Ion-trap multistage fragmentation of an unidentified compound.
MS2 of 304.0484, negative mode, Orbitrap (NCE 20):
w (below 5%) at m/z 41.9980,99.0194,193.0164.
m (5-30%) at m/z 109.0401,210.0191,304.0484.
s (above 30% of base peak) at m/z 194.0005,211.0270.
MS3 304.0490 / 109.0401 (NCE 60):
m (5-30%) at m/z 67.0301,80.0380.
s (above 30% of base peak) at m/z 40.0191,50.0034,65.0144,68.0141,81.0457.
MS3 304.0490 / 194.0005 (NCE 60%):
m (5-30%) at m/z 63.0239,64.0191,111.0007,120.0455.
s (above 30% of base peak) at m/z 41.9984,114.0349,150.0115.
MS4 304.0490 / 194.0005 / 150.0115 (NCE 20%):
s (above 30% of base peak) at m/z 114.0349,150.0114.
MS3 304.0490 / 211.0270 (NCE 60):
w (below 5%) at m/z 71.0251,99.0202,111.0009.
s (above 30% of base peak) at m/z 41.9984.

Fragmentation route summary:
C14H11ClN3O3-, minus C9H6ClNO2 gives C5H5N2O-
C14H11ClN3O3-, minus C5H6N2O gives C9H5ClNO2-, minus CO2 gives C8H5ClN-
C14H11ClN3O3-, minus C5H3NO gives C9H8ClN2O2-
How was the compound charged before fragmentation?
[M-H]-
Top-ranked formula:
C14H12ClN3O3
Proposed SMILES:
O=C(CNC(=O)c1ccc(Cl)cc1)NN=Cc1ccoc1
